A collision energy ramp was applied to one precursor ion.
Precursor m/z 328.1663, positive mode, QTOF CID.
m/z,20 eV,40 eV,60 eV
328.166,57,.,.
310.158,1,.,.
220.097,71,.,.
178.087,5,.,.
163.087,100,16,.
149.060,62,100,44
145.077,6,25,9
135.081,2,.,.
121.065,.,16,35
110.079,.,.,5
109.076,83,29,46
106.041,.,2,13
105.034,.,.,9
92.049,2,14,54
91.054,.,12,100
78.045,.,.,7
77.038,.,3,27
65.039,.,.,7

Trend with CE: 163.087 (C9H11N2O+) dominant early, 91.054 (C7H7+) dominant late.
{"adduct": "[M+H]+", "fragments": "220.097 C12H14NO3+, 163.087 C9H11N2O+, 149.060 C9H9O2+, 145.077 C9H9N2+, 121.065 C8H9O+, 109.076 C6H9N2+, 92.049 C6H6N+, 91.054 C7H7+", "formula": "C18H21N3O3", "smiles": "O=C(CCNC(=O)c1ccc(C)c(OC)c1)Nc1ccc(C)cn1"}
